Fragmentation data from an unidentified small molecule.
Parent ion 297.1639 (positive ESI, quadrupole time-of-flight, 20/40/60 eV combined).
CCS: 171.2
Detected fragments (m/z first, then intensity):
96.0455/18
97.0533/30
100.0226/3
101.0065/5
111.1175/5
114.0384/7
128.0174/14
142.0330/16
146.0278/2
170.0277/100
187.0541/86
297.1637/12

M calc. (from [M+H]+): 297.1639 - 1.0073 = 296.1566 Da
Mass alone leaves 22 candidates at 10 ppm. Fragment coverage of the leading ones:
C13H18F2N6 +1.8 ppm, 74%
C15H24N2O2S +2.6 ppm, 100%
C10H25ClN6S +5.5 ppm, 81%
C12H22F2N2O4 +6.3 ppm, 90%
C8H21FN8OS +7.8 ppm, 99%
Of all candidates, C15H24N2O2S explains the product ions best (+2.6 ppm, RDBE 5).
Consistent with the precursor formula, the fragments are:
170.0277 C7H8NO2S+, loss of C8H17N
142.0330 C6H8NOS+, loss of C9H17NO
128.0174 C5H6NOS+, loss of C10H19NO
97.0533 C5H7NO+, loss of C10H18NOS
96.0455 C5H6NO+, loss of C10H19NOS
Everything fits N-cyclooctyl-2-{[(3-methyl-1,2-oxazol-5-yl)methyl]sulfanyl}acetamide, C15H24N2O2S, SMILES Cc1cc(CSCC(=O)NC2CCCCCCC2)on1.
